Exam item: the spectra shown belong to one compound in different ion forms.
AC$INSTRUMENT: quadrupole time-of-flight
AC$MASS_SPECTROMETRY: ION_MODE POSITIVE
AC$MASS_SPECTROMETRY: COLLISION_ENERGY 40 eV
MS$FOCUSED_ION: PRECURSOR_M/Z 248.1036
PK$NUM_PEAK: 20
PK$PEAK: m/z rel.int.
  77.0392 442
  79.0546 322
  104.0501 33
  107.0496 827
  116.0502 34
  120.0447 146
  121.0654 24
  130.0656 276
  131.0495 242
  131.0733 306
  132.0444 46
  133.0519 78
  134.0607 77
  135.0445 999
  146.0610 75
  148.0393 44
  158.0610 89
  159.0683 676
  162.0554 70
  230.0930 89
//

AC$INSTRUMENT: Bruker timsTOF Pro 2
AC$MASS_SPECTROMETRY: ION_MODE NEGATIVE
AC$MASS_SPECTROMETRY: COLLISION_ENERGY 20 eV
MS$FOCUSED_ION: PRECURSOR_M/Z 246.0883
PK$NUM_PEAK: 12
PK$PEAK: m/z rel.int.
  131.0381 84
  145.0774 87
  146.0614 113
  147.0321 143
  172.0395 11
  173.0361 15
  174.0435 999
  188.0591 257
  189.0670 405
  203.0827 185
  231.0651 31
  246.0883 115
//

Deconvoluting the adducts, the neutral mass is 247.0963 from 248.1036 as [M+H]+; 247.0956 from 246.0883 as [M-H]-.
formula	C12H13N3O3
fragments	from the [M+H]+ precursor, 230.0930 C12H12N3O2+, 158.0610 C10H8NO+, 107.0496 C7H7O+, 79.0546 C6H7+, 77.0392 C6H5+
smiles	CNC(=O)Cc1noc(-c2cccc(O)c2C)n1
